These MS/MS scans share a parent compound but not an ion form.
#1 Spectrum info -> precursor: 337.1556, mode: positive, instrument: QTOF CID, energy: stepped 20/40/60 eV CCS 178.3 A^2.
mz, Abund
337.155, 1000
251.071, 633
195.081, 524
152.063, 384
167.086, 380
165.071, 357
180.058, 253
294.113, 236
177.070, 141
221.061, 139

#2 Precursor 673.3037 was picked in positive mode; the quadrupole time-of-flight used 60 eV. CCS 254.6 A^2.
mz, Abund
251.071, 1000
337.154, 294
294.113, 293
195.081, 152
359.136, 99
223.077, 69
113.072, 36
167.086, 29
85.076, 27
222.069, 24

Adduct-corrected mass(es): 336.1483 from 337.1556 as [M+H]+; 336.1482 from 673.3037 as [2M+H]+.
- State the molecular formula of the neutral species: C20H20N2O3
- Propose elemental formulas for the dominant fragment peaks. from the [M+H]+ precursor, 251.071 C16H11O3+, 195.081 C14H11O+, 180.058 C13H8O+, 167.086 C13H11+, 165.071 C13H9+
- Putative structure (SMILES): O=C(c1cc2cccc(-c3ccccc3OC)c2o1)N1CCNCC1
